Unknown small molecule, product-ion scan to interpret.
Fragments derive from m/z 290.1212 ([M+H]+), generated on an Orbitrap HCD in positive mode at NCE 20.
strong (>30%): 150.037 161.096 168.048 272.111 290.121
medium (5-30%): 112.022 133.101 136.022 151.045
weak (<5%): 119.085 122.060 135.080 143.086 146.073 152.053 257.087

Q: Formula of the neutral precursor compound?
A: C16H19NO2S
Q: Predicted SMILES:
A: Cc1cccc(C)c1OCC(O)CSc1ccccn1
